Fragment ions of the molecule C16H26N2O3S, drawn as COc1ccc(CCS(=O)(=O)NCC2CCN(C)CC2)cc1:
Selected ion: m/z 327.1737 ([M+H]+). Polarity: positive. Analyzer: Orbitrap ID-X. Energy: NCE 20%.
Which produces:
112.112 84 C7H14N+
135.080 40 C9H11O+
327.174 999 C16H27N2O3S+
